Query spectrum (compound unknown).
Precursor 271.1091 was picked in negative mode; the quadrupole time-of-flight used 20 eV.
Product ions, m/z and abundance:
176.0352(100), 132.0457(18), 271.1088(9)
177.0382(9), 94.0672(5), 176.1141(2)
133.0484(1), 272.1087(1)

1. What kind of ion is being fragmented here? [M-H]-
2. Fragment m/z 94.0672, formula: C6H8N-
3. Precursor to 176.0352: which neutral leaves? C6H9N
4. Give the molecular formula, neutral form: C15H16N2O3
5. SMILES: Cc1ccc(C(=O)O)cc1NC(=O)C1(C#N)CCCC1
